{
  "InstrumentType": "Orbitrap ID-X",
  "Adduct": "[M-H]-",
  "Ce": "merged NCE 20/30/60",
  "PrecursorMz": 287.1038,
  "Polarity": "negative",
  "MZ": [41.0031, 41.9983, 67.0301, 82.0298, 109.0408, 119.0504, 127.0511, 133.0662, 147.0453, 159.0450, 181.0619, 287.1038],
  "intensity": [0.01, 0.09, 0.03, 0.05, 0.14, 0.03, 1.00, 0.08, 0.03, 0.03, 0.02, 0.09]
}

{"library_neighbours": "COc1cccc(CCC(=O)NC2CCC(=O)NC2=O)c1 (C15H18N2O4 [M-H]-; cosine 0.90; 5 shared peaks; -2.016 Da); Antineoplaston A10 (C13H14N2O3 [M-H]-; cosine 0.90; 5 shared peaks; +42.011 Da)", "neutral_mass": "288.1110", "candidate_formulas": "C15H16N2O4 (+0.2 ppm), C8H16N8O2S (-2.1 ppm), C10H16F4N2O3 (+4.8 ppm); 18 CHNOPSFCl formulas within 5 ppm", "formula": "C15H16N2O4", "precursor_ion": "C15H15N2O4-", "fragments": "127.0511 C5H7N2O2-, 109.0408 C5H5N2O-, 41.9983 CNO-", "smiles": "O=C1CCC(NC(=O)C2COc3ccccc3C2)C(=O)N1"}
